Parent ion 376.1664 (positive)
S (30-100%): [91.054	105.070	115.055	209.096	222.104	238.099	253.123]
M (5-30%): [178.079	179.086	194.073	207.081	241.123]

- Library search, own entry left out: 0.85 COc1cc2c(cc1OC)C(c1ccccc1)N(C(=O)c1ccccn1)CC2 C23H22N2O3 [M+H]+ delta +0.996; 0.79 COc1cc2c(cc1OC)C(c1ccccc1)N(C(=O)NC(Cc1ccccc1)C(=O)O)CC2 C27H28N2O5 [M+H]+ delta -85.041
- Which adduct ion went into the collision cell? [M+H]+
- Provide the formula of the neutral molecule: C22H21N3O3
- Give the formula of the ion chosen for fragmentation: C22H22N3O3+
- Which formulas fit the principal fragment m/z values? 253.123 C17H17O2+, 222.104 C14H12N3+, 91.054 C7H7+
- Ring/double-bond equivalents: 14
- In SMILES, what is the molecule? COc1cc2c(cc1OC)C(c1ccccc1)N(C(=O)c1cnccn1)CC2
- Instrument: Bruker timsTOF Pro 2
- Which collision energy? 40 eV
- Collision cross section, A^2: 191.6
